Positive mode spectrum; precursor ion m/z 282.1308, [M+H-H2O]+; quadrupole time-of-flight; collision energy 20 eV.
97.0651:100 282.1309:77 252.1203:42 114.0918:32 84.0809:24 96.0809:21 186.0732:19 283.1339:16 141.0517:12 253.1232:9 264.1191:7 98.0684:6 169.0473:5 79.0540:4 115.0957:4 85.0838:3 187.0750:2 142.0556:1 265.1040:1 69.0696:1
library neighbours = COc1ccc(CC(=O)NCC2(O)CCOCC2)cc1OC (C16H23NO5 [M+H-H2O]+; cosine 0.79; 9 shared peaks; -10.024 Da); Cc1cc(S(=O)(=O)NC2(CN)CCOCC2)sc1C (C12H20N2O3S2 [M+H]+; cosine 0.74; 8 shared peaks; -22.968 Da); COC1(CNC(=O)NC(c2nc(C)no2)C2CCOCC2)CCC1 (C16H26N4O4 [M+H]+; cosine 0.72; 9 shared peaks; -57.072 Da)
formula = C15H19F2NO3
fragments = 264.1191 C15H16F2NO+; 252.1203 C14H16F2NO+; 186.0732 C9H10F2NO+; 141.0517 C8H7F2+; 114.0918 C6H12NO+; 97.0651 C6H9O+; 96.0809 C6H10N+; 84.0809 C5H10N+
groups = amide; alcohol; benzene ring; aryl fluoride
name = 3-(2,5-difluorophenyl)-N-[(4-hydroxyoxan-4-yl)methyl]propanamide
smiles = O=C(CCc1cc(F)ccc1F)NCC1(O)CCOCC1
